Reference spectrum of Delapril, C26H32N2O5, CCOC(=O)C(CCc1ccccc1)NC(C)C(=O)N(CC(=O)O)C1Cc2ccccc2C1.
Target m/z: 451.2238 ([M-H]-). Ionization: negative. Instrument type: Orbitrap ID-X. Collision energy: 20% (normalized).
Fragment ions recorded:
86.0610 0.35 "C4H8NO-",
115.0552 0.04 "C9H7-",
139.0512 0.08 "C6H7N2O2-",
141.0669 0.27 "C6H9N2O2-",
153.0668 0.07 "C7H9N2O2-",
190.0871 0.16 "C11H12NO2-",
217.1342 0.30 "C13H17N2O-",
227.1187 0.03 "C14H15N2O-",
243.1136 0.04 "C14H15N2O2-",
245.1289 0.14 "C14H17N2O2-",
246.1130 0.03 "C14H16NO3-",
289.1185 0.37 "C15H17N2O4-",
361.1909 0.03 "C23H25N2O2-",
451.2225 1.00 "C26H31N2O5-"
